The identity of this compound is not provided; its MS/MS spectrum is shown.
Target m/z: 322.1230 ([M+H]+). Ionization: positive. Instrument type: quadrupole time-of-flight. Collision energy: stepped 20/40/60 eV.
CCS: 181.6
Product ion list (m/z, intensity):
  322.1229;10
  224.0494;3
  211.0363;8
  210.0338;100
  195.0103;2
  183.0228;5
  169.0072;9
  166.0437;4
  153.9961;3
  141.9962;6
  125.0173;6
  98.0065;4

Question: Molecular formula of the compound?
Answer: C15H19N3O3S
Question: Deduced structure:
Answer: COC1CCCCC1OC(=O)c1cnc(-c2cnn(C)c2)s1
